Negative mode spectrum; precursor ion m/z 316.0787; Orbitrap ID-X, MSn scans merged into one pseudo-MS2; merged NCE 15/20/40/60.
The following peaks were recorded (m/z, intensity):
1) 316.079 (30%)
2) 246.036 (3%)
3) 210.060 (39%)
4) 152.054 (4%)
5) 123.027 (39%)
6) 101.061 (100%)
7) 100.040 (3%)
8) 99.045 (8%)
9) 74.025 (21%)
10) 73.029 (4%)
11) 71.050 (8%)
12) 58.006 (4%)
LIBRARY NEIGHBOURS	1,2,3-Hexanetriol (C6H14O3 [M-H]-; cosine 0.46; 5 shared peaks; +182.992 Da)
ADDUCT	[M-H]-
CANDIDATE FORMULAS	C15H15F4NS (-0.5 ppm), C17H13F2NO3 (-1.2 ppm), C14H20ClNO3S (+2.3 ppm), C14H14F3NO4 (-4.8 ppm); 29 CHNOPSFCl formulas within 5 ppm
FORMULA	C14H20ClNO3S
SMILES	O=C(NCCCCc1ccc(Cl)s1)C(O)C1(O)CCC1
